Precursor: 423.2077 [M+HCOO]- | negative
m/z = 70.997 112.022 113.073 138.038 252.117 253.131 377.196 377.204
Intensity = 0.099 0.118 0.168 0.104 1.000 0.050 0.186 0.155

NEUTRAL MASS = 378.2089
FORMULA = C19H30N4O2S
SMILES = Cc1nc(C)c(C(C)NC(=O)C2CCCN2C(=O)NC2CCCCC2)s1
INSTRUMENT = Bruker timsTOF Pro 2
COLLISION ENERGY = 20/40/60 eV combined
CCS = 205.7
